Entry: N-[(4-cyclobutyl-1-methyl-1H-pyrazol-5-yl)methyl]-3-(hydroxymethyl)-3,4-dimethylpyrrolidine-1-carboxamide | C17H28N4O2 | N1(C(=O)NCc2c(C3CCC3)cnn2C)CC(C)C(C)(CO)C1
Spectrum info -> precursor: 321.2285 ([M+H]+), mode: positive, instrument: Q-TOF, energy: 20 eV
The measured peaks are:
m/z 130.123 ; intensité 4 "C7H16NO+" | 137.108 ; intensité 100 "C8H13N2+" | 149.108 ; intensité 4 "C9H13N2+" | 156.103 ; intensité 19 "C8H14NO2+" | 185.129 ; intensité 9 "C9H17N2O2+" | 192.114 ; intensité 6 "C10H14N3O+" | 321.229 ; intensité 79 "C17H29N4O2+".
